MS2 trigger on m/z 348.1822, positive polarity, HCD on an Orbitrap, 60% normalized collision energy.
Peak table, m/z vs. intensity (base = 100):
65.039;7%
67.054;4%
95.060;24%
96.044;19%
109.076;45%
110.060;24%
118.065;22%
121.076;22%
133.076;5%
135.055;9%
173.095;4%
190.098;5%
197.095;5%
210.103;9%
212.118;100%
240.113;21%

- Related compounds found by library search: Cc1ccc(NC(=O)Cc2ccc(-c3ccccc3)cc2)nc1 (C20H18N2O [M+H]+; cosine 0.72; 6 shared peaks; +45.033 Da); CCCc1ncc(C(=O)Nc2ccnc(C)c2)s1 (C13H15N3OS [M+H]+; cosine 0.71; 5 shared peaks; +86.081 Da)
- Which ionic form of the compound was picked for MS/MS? [M+H]+
- What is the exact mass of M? 347.1746
- Candidate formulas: C20H21N5O (+0.9 ppm), C12H22F5N5O (+1.4 ppm), C14H28F3NO3S (+2.1 ppm), C12H25N7O3S (+2.8 ppm), C16H29NO5S (-5.0 ppm); 21 CHNOPSFCl formulas within 5 ppm
- Formula: C20H21N5O
- Assigned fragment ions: 240.113 C14H14N3O+, 212.118 C13H14N3+, 121.076 C7H9N2+, 109.076 C6H9N2+, 95.060 C5H7N2+
- Connectivity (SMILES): Cc1cccc(-c2nnc3n2CC(C(=O)Nc2cc(C)ccn2)CC3)c1
